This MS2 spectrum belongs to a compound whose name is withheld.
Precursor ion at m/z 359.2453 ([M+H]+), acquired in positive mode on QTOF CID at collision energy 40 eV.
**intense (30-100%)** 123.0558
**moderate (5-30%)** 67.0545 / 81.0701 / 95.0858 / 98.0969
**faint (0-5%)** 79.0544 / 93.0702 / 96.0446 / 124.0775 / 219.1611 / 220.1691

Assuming [M+H]+, subtracting the adduct gives 359.2453 - 1.0073 = 358.2380 Da for the neutral.
21 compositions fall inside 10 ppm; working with C20H30N4O2 (+3.2 ppm; RDBE 8).
Formulas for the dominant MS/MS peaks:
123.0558 C6H7N2O+, loss of C14H24N2O
98.0969 C6H12N+, loss of C14H19N3O2
95.0858 C7H11+, loss of C13H20N4O2
81.0701 C6H9+, loss of C14H22N4O2
67.0545 C5H7+, loss of C15H24N4O2
Interpreted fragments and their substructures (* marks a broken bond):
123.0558 *C(=O)c1cn(C)nc1C
98.0969 *N1CCCC(*)(C)C1
95.0858 *C1(C2CCC2)CC1
With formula C20H30N4O2, the structure that explains the spectrum is Cc1nn(C)cc1C(=O)NC1(C)CCCN(C(=O)C2(C3CCC3)CC2)C1.
